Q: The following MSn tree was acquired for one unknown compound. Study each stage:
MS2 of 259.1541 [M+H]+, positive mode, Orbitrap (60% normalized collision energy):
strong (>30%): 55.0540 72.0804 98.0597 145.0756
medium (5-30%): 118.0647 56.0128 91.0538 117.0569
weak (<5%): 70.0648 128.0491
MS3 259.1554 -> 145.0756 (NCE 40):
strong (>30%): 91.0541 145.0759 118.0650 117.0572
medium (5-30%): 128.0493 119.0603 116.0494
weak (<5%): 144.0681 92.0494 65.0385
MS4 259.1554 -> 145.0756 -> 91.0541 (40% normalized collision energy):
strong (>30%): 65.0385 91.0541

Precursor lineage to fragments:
C14H19N4O+ -(C5H10N2O)-> C9H9N2+ -(C2H2N2)-> C7H7+
Q: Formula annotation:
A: C14H18N4O
Q: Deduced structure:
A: O=C(NCCc1ccc2cn[nH]c2c1)N1CCCC1
